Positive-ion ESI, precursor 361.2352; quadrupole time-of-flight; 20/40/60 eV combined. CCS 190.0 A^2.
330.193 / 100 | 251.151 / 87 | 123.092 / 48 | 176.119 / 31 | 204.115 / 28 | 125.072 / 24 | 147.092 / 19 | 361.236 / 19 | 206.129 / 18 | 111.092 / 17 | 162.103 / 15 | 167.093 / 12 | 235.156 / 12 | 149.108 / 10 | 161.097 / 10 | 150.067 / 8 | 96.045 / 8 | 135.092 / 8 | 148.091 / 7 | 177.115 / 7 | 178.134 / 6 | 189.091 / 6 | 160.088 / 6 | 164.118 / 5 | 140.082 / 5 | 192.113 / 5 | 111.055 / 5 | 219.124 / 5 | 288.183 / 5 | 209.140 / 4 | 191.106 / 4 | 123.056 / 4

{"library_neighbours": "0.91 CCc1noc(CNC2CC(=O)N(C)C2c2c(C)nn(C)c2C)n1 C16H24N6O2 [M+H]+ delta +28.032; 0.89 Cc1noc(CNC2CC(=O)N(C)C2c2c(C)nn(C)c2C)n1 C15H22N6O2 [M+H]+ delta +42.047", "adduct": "[M+H]+", "candidate_formulas": "C18H28N6O2 (+1.5 ppm), C18H36N2OS2 (+2.8 ppm), C23H28N4 (-9.6 ppm); 30 CHNOPSFCl formulas within 10 ppm", "formula": "C18H28N6O2", "fragments": "330.193 C17H24N5O2+, 251.151 C12H19N4O2+, 123.092 C7H11N2+", "smiles": "Cc1nn(C)c(C)c1C1C(NCc2noc(C(C)(C)C)n2)CC(=O)N1C"}
